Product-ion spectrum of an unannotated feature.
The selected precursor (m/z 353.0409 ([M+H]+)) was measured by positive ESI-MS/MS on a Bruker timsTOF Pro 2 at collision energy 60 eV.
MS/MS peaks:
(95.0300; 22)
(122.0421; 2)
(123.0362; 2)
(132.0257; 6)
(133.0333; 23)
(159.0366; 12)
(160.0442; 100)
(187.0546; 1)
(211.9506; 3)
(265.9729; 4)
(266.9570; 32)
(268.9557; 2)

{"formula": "C14H14BrFN4O", "smiles": "O=C(c1nn(-c2ccc(F)cc2)cc1Br)N1CCNCC1"}
